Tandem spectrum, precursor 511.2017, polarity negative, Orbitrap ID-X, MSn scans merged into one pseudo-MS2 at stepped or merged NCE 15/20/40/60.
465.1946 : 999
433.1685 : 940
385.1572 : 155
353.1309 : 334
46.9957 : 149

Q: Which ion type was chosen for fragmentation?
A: [M+HCOO]-
Q: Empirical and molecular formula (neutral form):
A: C25H30N4O3S
Q: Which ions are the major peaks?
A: 465.1946 C25H29N4O3S-; 433.1685 C24H25N4O2S-; 46.9957 CH3S-
Q: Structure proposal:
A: COC(=O)C(CCSC)NC(=O)c1ccc(CNCc2cnc[nH]2)cc1-c1ccccc1C
